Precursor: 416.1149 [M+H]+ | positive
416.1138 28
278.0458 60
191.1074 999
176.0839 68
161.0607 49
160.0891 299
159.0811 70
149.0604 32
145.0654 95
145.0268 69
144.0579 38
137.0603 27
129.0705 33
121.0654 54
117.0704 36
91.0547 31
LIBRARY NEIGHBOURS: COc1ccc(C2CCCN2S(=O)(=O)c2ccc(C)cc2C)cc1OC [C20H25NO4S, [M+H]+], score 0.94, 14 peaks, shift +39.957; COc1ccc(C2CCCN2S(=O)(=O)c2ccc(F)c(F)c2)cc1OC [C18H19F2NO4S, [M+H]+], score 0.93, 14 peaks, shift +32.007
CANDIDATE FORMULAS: C19H20F3NO4S (+2.7 ppm), C13H21Cl2F2N7O2 (-6.2 ppm), C23H23Cl2NO2 (-7.1 ppm); 199 CHNOPSFCl formulas within 10 ppm
FORMULA: C19H20F3NO4S
FRAGMENTS: 278.0458 C11H11F3NO2S+; 145.0268 C7H4F3+; 117.0704 C9H9+; 91.0547 C7H7+
RDBE: 9
GROUPS: methoxy, sulfonamide, benzene ring, pyrrolidine, trifluoromethyl
SMILES: O=S(=O)(c1ccccc1C(F)(F)F)N1CCCC1c1ccc(OC)c(OC)c1
INSTRUMENT: Bruker timsTOF Pro 2
COLLISION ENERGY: 20/40/60 eV combined
CCS: 178.8
